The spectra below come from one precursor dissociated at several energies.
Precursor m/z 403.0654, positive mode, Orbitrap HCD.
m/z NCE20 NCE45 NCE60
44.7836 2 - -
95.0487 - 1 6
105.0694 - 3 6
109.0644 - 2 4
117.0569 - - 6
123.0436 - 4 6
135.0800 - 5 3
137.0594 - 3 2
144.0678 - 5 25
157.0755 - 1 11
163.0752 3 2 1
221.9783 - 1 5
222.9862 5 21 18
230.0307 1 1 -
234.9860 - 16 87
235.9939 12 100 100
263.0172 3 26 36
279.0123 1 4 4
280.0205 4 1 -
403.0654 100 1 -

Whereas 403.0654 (C19H20BrN2O3+) is the most intense fragment under gentle conditions, 235.9939 (C10H9BrN2+) prevails under harsh ones.
1. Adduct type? [M+H]+
2. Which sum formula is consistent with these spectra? C19H19BrN2O3
3. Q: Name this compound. 1-[4-(4-Bromo-phenyl)-imidazol-1-yl]-3-(4-methoxy-phenoxy)-propan-2-ol
4. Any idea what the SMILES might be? c1cc(OCC(O)Cn2cnc(-c3ccc(Br)cc3)c2)ccc1OC
